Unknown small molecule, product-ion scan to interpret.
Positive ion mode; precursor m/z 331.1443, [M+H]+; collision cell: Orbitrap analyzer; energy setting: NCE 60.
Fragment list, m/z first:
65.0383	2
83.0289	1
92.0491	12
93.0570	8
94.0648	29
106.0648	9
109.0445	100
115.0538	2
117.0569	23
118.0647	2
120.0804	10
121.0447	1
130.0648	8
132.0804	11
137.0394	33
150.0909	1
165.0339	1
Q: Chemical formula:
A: C18H19FN2O3
Q: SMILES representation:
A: O1c2ccc(F)cc2CC1C(=O)NCC(CO)Cc1cccnc1
